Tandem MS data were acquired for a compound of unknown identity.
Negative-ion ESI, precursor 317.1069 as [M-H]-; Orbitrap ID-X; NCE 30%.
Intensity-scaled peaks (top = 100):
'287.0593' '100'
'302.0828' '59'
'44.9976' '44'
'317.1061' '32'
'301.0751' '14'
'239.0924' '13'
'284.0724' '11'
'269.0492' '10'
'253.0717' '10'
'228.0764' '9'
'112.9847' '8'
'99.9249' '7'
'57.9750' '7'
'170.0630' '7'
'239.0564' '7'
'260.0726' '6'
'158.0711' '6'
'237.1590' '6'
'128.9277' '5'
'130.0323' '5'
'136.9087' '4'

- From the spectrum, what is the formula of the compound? C15H18N4O2S
- Candidate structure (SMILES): c1(Nc2nc(SC)ncc2C)cc(NC(C)=O)ccc1OC
